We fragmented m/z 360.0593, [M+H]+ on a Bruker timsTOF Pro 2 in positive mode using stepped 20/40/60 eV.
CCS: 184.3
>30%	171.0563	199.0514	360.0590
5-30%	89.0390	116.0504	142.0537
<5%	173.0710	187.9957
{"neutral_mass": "359.0511", "precursor_ion": "C15H14N5O2S2+", "fragments": "199.0514 C11H7N2O2+, 171.0563 C10H7N2O+, 142.0537 C9H6N2+", "formula": "C15H13N5O2S2", "smiles": "CCSc1nnc(NC(=O)c2nn(-c3ccccc3)ccc2=O)s1"}
